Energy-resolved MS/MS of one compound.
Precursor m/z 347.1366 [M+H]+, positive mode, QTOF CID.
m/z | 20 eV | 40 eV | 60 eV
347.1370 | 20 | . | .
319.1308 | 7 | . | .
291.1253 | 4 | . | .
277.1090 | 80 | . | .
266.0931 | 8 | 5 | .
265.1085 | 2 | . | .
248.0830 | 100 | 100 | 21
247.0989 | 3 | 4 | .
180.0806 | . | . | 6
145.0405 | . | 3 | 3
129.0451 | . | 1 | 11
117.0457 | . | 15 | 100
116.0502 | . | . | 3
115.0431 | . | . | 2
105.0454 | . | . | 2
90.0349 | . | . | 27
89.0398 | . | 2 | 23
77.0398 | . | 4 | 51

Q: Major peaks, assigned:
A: 277.1090 C16H13N4O+, 248.0830 C15H10N3O+, 129.0451 C8H5N2+, 77.0398 C6H5+
Q: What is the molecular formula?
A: C17H14N8O
Q: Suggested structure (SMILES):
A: O=C(NCc1nnn[nH]1)c1nc(-c2ccccc2)n(-c2ccccc2)n1
